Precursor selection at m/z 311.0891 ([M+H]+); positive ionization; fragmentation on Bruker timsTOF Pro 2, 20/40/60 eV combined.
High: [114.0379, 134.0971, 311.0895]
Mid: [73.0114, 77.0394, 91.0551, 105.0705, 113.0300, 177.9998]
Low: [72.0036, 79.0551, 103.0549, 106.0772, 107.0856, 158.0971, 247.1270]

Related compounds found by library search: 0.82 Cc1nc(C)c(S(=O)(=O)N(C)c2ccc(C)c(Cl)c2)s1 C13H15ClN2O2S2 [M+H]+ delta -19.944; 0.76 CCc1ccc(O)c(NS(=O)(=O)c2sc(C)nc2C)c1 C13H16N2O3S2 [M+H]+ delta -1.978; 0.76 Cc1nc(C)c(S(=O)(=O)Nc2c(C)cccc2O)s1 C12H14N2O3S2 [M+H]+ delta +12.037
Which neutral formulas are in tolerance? C14H18N2O2S2 (+2.8 ppm), C11H16F2N2O4S (+6.3 ppm), C11H19F5S2 (-9.7 ppm); 66 CHNOPSFCl formulas within 10 ppm
Formula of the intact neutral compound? C14H18N2O2S2
Can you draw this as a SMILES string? N(C)(c1cc(C)cc(C)c1)S(=O)(=O)c1sc(C)nc1C
